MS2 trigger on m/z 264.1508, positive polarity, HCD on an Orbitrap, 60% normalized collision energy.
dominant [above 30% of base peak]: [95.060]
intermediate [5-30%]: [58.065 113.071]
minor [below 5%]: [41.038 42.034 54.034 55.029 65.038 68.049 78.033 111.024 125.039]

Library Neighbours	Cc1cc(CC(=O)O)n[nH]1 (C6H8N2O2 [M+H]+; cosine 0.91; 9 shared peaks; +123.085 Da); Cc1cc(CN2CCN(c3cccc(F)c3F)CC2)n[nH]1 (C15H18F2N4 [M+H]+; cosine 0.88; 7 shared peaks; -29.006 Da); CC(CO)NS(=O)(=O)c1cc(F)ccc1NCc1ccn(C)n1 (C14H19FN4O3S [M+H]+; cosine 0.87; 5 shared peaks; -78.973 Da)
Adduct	[M+H]+
Formula	C14H18FN3O
Fragments	125.039 C7H6FO+; 95.060 C5H7N2+; 58.065 C3H8N+
Rdbe	7
Groups	secondary amine; benzene ring; pyrazole; aryl fluoride
Smiles	Cc1cc(CNC(C)COc2ccc(F)cc2)n[nH]1
